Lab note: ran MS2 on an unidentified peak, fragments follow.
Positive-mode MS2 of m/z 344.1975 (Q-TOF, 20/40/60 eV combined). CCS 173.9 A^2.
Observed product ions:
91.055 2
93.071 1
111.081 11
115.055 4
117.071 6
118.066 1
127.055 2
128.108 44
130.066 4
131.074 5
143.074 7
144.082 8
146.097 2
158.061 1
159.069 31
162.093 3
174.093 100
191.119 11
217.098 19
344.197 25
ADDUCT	[M+H]+
FORMULA	C19H25N3O3
SMILES	COc1cccc2[nH]cc(CCNC(=O)NC3CC4OCCCC34)c12
